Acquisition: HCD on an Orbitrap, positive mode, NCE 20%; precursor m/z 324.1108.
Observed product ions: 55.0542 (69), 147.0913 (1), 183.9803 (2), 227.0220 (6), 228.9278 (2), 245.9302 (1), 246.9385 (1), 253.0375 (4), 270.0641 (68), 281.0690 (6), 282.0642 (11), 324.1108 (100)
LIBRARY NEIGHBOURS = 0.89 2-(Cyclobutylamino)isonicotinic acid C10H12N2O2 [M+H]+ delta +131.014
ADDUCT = [M+H]+
CANDIDATE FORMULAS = C15H18ClN3O3 (-0.5 ppm), C12H21NO7S (-1.1 ppm), C9H21F3N3O2PS (-2.8 ppm), C11H19FN3O5P (-3.4 ppm); 27 CHNOPSFCl formulas within 5 ppm
FORMULA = C15H18ClN3O3
FRAGMENTS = 282.0642 C12H13ClN3O3+, 281.0690 C13H14ClN2O3+, 270.0641 C11H13ClN3O3+, 227.0220 C9H8ClN2O3+, 55.0542 C4H7+
SMILES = O=C(c1ccc([N+](=O)[O-])cc1Cl)N1CCN(CC2CC2)CC1
